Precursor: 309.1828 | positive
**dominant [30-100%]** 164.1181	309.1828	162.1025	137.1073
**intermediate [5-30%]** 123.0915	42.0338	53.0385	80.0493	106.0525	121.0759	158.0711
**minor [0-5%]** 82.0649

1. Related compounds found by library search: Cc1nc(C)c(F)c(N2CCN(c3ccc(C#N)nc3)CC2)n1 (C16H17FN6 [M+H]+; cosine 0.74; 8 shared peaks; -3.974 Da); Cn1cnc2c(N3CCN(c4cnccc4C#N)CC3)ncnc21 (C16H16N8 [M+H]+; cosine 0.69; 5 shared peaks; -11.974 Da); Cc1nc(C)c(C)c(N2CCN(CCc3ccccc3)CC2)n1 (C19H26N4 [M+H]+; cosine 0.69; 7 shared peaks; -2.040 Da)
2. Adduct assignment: [M+H]+
3. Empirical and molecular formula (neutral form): C17H20N6
4. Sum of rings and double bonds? 11
5. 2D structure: Cc1nc(C)c(C)c(N2CCN(c3cnccc3C#N)CC2)n1
6. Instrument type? Orbitrap ID-X, MSn scans merged into one pseudo-MS2
7. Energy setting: stepped or merged NCE 20/40/60
